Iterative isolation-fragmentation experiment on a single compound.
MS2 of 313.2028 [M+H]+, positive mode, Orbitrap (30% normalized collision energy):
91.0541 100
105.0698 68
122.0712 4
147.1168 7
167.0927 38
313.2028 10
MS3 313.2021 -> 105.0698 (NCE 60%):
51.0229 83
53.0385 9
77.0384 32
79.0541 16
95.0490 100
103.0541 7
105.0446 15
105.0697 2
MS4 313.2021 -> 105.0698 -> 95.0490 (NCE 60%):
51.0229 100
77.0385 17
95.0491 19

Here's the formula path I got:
C18H25N4O+ -(C10H16N4O)-> C8H9+
formula: C18H24N4O
smiles: CC(C)CC(NC(=O)C1CCn2ncnc2C1)c1ccccc1
